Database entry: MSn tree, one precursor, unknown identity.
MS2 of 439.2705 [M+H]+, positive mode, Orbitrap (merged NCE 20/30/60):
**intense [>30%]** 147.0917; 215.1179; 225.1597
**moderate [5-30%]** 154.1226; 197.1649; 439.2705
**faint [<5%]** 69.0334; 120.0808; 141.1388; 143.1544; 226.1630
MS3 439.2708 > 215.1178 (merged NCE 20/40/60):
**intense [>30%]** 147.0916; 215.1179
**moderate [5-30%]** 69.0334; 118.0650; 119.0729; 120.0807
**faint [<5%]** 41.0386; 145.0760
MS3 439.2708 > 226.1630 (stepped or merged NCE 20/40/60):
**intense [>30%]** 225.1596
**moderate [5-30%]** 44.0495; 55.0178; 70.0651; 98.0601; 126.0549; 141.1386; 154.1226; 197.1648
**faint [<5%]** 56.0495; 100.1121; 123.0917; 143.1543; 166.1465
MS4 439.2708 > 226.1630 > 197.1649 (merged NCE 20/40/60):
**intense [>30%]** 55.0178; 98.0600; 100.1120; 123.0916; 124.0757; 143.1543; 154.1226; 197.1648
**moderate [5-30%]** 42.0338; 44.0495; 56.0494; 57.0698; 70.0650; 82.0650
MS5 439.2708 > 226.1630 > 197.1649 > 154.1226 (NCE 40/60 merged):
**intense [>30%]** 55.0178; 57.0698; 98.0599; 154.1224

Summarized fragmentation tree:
C25H35N4O3+ -(C12H20N2O2)-> C13H15N2O+
MolecularFormula: C25H34N4O3. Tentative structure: CCCCN1CCN(C(=O)C2CC(=O)N(c3ccc4c(c3)CCN4C(=O)C3CC3)C2)CC1. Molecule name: 4-(4-BUTYLPIPERAZINE-1-CARBONYL)-1-(1-CYCLOPROPANECARBONYL-2,3-DIHYDRO-1H-INDOL-5-YL)PYRROLIDIN-2-ONE.
